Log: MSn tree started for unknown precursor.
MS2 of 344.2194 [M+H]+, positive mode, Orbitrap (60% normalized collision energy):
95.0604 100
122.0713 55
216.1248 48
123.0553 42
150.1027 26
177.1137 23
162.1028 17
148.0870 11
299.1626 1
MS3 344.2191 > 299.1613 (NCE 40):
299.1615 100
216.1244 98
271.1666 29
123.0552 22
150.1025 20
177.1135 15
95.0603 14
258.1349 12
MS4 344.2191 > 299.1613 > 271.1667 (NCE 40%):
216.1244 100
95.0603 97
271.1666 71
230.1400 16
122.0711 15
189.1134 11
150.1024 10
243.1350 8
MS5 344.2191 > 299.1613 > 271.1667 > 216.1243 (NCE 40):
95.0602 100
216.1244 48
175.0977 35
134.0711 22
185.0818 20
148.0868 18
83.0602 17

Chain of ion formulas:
C17H26N7O+ -(C2H7N)-> C15H19N6O+ -(CO)-> C14H19N6+ -(C3H5N)-> C11H14N5+
1. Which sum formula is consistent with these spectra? C17H25N7O
2. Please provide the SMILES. CN(C)C(C(=O)N1CCCC(c2ccnc(N)n2)C1)c1cncn1C
